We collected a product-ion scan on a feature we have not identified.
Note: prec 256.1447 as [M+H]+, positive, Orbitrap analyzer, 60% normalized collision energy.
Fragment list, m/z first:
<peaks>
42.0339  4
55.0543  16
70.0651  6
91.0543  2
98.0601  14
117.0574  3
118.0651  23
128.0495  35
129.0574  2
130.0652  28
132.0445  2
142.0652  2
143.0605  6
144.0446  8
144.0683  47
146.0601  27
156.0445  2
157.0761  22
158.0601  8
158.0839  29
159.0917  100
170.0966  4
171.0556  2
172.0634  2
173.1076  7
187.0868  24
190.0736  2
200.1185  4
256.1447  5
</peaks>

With [M+H]+ as the ion type, we get M = 256.1447 - 1.0073 = 255.1374.
Q: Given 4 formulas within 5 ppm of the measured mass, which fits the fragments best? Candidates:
C7H19ClFN7 -0.1 ppm, 21%
C15H17N3O +1.0 ppm, 99%
C12H18FN3O2 -3.5 ppm, 16%
C7H21N5O3S +3.6 ppm, 6%
C7H19ClFN7 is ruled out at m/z 98.0601, a fragment that C15H17N3O explains as C5H8NO+.
Fragments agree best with C15H17N3O, which has 9 rings plus double bonds and a +1.0 ppm error.
My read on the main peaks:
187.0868 C11H11N2O+, loss of C4H7N
159.0917 C10H11N2+, loss of C5H7NO
158.0839 C10H10N2+, loss of C5H8NO
157.0761 C10H9N2+, loss of C5H9NO
144.0683 C9H8N2+, loss of C6H10NO
130.0652 C9H8N+, loss of C6H10N2O
128.0495 C9H6N+, loss of C6H12N2O
Candidate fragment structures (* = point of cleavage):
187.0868 *C(=O)c1cc(NC)nc2ccccc12
159.0917 *c1cc(NC)nc2ccccc12
158.0839 *c1cc(NC)nc2ccccc12
157.0761 *c1cc(NC)nc2ccccc12
Compound: CNc1cc(C(=O)N2CCCC2)c2ccccc2n1; Formula: C15H17N3O
